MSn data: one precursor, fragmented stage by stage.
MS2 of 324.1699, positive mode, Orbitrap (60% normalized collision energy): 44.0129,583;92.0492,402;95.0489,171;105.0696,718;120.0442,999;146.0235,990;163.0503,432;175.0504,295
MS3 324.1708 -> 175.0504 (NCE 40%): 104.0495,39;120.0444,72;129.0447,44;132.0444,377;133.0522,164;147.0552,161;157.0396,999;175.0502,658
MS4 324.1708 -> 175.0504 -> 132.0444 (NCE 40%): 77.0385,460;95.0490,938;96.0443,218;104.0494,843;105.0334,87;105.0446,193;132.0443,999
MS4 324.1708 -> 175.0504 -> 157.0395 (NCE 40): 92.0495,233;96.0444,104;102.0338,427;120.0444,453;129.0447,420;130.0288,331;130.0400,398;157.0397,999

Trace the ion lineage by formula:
C19H22N3O2+ -(C10H15N)-> C9H7N2O2+ -(CHNO)-> C8H6NO+
C19H22N3O2+ -(C10H15N)-> C9H7N2O2+ -(H2O)-> C9H5N2O+
Question: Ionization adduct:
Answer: [M+H]+
Question: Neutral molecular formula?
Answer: C19H21N3O2
Question: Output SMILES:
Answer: CC1(C)CN(C(=O)Nc2cccc(C(N)=O)c2)C1c1ccccc1
